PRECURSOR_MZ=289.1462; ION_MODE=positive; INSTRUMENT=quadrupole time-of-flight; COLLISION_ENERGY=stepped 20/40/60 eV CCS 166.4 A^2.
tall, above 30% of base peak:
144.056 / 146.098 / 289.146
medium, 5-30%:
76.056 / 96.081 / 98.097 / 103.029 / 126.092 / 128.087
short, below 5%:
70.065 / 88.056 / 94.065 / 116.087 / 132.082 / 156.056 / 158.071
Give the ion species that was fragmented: [M+H]+. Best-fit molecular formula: C15H17FN4O. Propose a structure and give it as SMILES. N#Cc1ccc2ncc(CN3CCCC(F)(CO)C3)n2c1. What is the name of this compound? 3-{[3-fluoro-3-(hydroxymethyl)piperidin-1-yl]methyl}imidazo[1,2-a]pyridine-6-carbonitrile.
